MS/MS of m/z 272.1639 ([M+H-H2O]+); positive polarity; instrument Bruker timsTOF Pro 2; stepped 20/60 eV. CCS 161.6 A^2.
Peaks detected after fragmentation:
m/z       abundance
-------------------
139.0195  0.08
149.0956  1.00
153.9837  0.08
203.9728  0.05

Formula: C17H23NO3
Fragments: 149.0956 C10H13O+
Smiles: COc1cc(CCNC(=O)C2CC3CCC2O3)ccc1C
